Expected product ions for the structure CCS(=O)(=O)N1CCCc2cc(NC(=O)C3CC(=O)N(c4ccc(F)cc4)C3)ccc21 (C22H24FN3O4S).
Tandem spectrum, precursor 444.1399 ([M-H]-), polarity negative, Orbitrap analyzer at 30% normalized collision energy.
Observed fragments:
strong (>30%): 93.0009 [C2H5O2S-] 227.0815 [C13H11N2O2-]
medium (5-30%): 63.9618 [O2S-] 350.1297 [C20H17FN3O2-]
